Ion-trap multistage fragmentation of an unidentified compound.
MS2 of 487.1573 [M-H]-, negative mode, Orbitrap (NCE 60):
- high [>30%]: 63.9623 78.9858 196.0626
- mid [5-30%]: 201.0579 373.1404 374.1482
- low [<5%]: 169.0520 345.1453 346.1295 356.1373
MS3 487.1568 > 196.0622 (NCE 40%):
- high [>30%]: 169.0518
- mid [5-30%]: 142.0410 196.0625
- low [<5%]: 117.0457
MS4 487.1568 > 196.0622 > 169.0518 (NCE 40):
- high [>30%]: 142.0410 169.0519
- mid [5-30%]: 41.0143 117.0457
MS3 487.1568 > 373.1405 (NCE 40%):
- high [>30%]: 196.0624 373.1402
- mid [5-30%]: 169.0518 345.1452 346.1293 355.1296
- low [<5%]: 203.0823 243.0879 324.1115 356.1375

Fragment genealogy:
C22H24FN6O4S- -(C2H7FO2S)-> C20H17N6O2-
1. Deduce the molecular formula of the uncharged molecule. C22H25FN6O4S
2. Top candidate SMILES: c1(Nc2ccccc2NS(C)(=O)=O)nc(Nc2ccc(N3CCOCC3)cc2OC)ncc1F
